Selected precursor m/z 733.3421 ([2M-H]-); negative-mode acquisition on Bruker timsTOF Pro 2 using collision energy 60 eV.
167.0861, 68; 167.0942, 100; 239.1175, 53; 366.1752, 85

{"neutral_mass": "367.1757", "formula": "C18H21N7O2", "precursor_ion": "C36H41N14O4-", "smiles": "CCc1ccccc1-n1cc(C(=O)N2CCCC(c3nc(=O)[nH][nH]3)C2)nn1", "name": "5-{1-[1-(2-ethylphenyl)-1H-1,2,3-triazole-4-carbonyl]piperidin-3-yl}-2,3-dihydro-1H-1,2,4-triazol-3-one"}
